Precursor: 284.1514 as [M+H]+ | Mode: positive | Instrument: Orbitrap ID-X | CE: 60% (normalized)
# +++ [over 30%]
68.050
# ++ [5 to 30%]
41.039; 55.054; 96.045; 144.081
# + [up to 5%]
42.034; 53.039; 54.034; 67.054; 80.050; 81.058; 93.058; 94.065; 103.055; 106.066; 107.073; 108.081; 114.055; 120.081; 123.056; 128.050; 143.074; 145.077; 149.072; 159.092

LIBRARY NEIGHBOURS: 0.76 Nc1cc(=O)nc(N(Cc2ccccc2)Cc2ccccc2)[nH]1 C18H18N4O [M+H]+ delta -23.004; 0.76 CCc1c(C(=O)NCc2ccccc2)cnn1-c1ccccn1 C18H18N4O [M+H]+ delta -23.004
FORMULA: C15H17N5O
FRAGMENTS: 96.045 C5H6NO+, 80.050 C5H6N+, 68.050 C4H6N+, 42.034 C2H4N+
GROUPS: aniline nitrogen, benzene ring
SMILES: Cc1nc(Cn2cc(CN(C)c3ccccc3)nn2)co1
